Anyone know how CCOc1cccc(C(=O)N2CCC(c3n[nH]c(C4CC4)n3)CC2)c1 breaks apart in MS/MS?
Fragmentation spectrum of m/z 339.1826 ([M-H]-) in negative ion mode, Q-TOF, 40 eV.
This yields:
strong (>30%): 162.104 [C9H12N3-] 189.115 [C10H13N4-] 339.184 [C19H23N4O2-] 174.104 [C10H12N3-]
medium (5-30%): 309.137 [C17H17N4O2-] 164.072 [C9H10NO2-] 311.152 [C17H19N4O2-] 147.080 134.073 [C7H8N3-] 160.087 [C9H10N3-]
weak (<5%): 160.041 [C9H6NO2-] 136.040 [C7H6NO2-] 92.026 [C4H2N3-] 148.040 [C8H6NO2-]
Ion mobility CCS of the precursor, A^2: 192.4
